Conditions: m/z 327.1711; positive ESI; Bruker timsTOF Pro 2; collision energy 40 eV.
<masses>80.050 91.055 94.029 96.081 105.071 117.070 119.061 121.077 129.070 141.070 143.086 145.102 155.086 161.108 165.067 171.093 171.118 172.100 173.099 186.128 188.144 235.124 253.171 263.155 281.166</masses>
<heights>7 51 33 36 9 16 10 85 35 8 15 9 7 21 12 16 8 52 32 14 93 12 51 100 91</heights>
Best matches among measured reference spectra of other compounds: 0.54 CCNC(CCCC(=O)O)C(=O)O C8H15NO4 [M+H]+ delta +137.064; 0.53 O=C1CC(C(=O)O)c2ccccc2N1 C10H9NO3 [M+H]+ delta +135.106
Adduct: [M+H]+
Possible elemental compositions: C19H22N2O3 (+2.4 ppm), C18H27ClO3 (-3.2 ppm), C16H26ClF3O (+4.3 ppm), C14H23ClN6O (+5.0 ppm), C12H27N2O6P (+9.7 ppm); 40 CHNOPSFCl formulas within 10 ppm
Give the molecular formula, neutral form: C19H22N2O3
Annotated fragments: 281.166 C18H21N2O+, 263.155 C18H19N2+, 188.144 C13H18N+, 172.100 C11H12N2+, 121.077 C7H9N2+
Substructures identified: carboxylic acid, alcohol, benzene ring, pyridine, piperidine
Connectivity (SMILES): O=C(O)c1cccc(N2CCCC(CO)(Cc3ccccc3)C2)n1
